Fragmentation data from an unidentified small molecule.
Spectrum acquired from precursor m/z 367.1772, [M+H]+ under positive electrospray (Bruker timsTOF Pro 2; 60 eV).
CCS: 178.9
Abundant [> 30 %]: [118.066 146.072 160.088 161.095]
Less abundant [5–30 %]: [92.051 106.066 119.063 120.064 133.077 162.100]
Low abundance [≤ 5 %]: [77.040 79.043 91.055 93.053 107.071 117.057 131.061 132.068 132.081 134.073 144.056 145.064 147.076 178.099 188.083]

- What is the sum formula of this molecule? C20H22N4O3
- Library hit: 2-methyl-3-(4-{1,3,6-trimethyl-1H-pyrazolo[3,4-b]pyridine-4-amido}phenyl)propanoic acid
- Structure, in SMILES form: c1cc(NC(=O)c2cc(C)nc3c2c(C)nn3C)ccc1CC(C)C(=O)O
